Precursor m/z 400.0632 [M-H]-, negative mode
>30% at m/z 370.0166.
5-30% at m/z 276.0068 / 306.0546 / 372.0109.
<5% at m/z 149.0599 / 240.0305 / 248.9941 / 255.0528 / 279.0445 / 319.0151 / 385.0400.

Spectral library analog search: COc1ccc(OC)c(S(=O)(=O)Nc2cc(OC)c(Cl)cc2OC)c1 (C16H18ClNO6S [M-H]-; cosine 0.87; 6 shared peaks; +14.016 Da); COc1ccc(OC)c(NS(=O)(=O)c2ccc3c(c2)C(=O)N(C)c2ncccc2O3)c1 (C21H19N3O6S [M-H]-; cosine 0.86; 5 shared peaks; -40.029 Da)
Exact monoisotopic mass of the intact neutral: 401.0700
What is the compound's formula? C17H20ClNO6S
Which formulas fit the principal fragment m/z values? 370.0166 C15H13ClNO6S-
Equivalents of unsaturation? 8
Tentative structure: COc1cc(S(=O)(=O)Nc2cc(OC)c(Cl)cc2OC)c(OC)cc1C
MS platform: Bruker timsTOF Pro 2
CE: 40 eV
Collision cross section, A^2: 189.1
